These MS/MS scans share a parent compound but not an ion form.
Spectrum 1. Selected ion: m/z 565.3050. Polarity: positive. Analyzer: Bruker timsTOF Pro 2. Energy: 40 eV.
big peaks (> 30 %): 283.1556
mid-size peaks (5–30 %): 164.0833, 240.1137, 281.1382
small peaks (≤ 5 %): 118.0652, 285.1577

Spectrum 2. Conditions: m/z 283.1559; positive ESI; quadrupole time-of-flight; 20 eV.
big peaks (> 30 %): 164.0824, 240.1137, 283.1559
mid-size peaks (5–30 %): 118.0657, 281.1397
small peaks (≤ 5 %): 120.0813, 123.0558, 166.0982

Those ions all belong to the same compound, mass 282.1489 from 565.3050 as [2M+H]+, 282.1486 from 283.1559 as [M+H]+.
- Formula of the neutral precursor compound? C16H18N4O
- Fragment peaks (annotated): from the [2M+H]+ precursor, 283.1556 C16H19N4O+, 281.1382 C16H17N4O+, 240.1137 C14H14N3O+, 164.0833 C8H10N3O+, 118.0652 C8H8N+
- Inferred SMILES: CN1CCc2[nH]nc(C(=O)N3Cc4ccccc4C3)c2C1
